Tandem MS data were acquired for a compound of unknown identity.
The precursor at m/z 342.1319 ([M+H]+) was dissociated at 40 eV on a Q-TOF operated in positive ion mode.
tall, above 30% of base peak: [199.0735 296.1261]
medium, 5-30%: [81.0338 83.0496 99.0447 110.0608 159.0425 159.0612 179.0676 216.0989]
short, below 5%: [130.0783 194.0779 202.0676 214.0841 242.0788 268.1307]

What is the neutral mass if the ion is [M+H]+? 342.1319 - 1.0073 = 341.1246 Da.
59 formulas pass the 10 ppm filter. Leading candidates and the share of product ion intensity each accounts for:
C17H18F3NO3 +2.2 ppm, 100%
C15H15N7O3 +2.9 ppm, 100%
C17H21F2NO2S -4.3 ppm, 98%
C11H19F3N5O2P +5.2 ppm, 100%
C20H17F2NO2 +5.5 ppm, 98%
Explained-intensity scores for C17H18F3NO3 and C15H15N7O3 are indistinguishable; the molecular formula is C17H18F3NO3 (+2.2 ppm, RDBE 8).
Key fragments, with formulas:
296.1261 C16H17F3NO+, loss of formic acid (or H2O + CO) (CH2O2)
216.0989 C11H13F3N+, loss of C6H6O3
214.0841 C11H11F3N+, loss of C6H8O3
199.0735 C11H10F3+, loss of C6H9NO3
194.0779 C11H10F2N+, loss of C6H9FO3
159.0425 C8H6F3+, loss of C9H13NO3
99.0447 C5H7O2+, loss of C12H12F3NO
83.0496 C5H7O+, loss of C12H12F3NO2
81.0338 C5H5O+, loss of C12H14F3NO2
These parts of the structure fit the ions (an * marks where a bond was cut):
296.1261 *C1(C(=O)N2CCC(c3ccccc3C(F)(F)F)C2)CCC1
216.0989 *N1CCC(c2ccccc2C(F)(F)F)C1
214.0841 *N1CCC(c2ccccc2C(F)(F)F)C1
199.0735 *CCC(C*)c1ccccc1C(F)(F)F
Taken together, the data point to O=C(O)C1(C(=O)N2CCC(c3ccccc3C(F)(F)F)C2)CCC1 (C17H18F3NO3).
